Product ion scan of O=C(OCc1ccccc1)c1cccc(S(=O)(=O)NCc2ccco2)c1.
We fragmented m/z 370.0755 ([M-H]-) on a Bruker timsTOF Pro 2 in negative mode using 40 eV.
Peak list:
- 64.971|14 = HO2S-
- 120.022|100 = C7H4O2-
- 159.046|10
- 160.007|51 = C5H6NO3S-
- 171.070|22
- 211.077|27 = C14H11O2-
- 275.038|9 = C14H11O4S-
- 290.051|8 = C14H12NO4S-
Ion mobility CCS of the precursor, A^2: 190.6
